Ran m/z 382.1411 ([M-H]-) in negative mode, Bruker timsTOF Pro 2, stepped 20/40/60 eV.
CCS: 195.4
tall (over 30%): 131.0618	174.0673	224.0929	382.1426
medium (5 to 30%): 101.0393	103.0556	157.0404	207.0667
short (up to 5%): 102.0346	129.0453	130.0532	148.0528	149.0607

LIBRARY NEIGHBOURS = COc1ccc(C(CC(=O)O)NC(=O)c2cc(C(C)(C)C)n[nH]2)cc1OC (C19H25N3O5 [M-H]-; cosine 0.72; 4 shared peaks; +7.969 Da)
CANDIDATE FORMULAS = C20H21N3O5 (+0.7 ppm), C15H30ClN3O2S2 (+4.1 ppm), C11H26N7O4PS (-5.4 ppm); 102 CHNOPSFCl formulas within 10 ppm
FORMULA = C20H21N3O5
GROUPS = carboxylic acid, amide, methoxy, benzene ring, pyrazole
SMILES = COc1ccc(C(CC(=O)O)NC(=O)Cc2n[nH]c3ccccc23)cc1OC
